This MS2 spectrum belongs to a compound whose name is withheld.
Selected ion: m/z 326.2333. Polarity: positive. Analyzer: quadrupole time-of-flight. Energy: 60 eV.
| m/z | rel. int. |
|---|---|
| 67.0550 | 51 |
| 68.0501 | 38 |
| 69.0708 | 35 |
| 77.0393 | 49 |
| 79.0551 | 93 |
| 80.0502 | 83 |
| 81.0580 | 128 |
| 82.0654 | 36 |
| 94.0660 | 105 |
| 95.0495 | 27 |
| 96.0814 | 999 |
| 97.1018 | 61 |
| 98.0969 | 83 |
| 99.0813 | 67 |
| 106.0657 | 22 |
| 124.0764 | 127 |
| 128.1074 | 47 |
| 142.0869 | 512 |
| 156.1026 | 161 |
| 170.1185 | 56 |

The [M+H]+ assignment implies a neutral mass of 326.2333 - 1.0073 = 325.2260 Da.
Against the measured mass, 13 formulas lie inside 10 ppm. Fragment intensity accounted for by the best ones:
C19H27N5 -1.9 ppm, 60%
C18H31NO4 +2.2 ppm, 95%
C16H28FN5O -5.4 ppm, 69%
C18H32ClN3 -7.5 ppm, 60%
C18H31NO4 explains m/z 142.0869 as C7H12NO2+, a fragment for which C16H28FN5O has no subformula.
Taking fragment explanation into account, C18H31NO4 ranks highest (+2.2 ppm; RDBE 4).
Fragment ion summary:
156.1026 C8H14NO2+, loss of C10H18O2
142.0869 C7H12NO2+, loss of C11H20O2
124.0764 C7H10NO+, loss of C11H22O3
98.0969 C6H12N+, loss of C12H20O4
96.0814 C6H10N+, loss of C12H22O4
94.0660 C6H8N+, loss of C12H24O4
81.0580 C5H7N+, loss of C13H25O4
80.0502 C5H6N+, loss of C13H26O4
79.0551 C6H7+, loss of C12H25NO4
Matched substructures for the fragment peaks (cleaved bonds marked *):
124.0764 *N1CCC(*)(COC)CC1
Pretty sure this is CCOC(=O)C1(COC)CCN(C(=O)CC2CCCCC2)CC1 - formula checks out as C18H31NO4.
